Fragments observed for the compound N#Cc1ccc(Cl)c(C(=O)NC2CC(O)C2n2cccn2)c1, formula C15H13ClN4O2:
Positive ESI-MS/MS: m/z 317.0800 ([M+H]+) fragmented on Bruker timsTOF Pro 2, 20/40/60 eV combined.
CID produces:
68.050 : 3.6 (C4H6N+); 69.045 : 17.0 (C3H5N2+); 100.019 : 14.9 (C7H2N+); 135.995 : 27.3 (C7H3ClN+); 137.071 : 2.0 (C7H9N2O+); 163.992 : 100.0; 181.017 : 9.3 (C8H6ClN2O+); 299.070 : 4.0 (C15H12ClN4O+); 317.080 : 36.2 (C15H14ClN4O2+)
